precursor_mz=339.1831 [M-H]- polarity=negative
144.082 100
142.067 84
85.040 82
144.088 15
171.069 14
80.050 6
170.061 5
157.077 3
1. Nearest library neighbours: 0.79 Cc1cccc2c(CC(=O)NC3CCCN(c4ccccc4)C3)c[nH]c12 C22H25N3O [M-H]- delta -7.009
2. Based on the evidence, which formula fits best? C19H24N4O2
3. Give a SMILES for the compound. Cc1ccc2c(CC(=O)N3CCC(N4CCNC4=O)CC3)c[nH]c2c1
4. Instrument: Bruker timsTOF Pro 2
5. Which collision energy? 60 eV
6. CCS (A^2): 176.7
